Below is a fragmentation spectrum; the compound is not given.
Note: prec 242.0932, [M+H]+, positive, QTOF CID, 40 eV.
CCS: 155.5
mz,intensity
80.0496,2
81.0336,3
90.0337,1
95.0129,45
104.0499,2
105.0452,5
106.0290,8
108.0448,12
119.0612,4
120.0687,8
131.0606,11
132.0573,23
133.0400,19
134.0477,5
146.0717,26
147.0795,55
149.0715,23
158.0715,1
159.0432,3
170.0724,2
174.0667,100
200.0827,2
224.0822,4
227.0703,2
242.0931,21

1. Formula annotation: C13H11N3O2
2. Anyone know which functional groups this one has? amide; benzene ring; furan; imidazole
3. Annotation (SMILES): Cn1cnc2cc(NC(=O)c3ccco3)ccc21
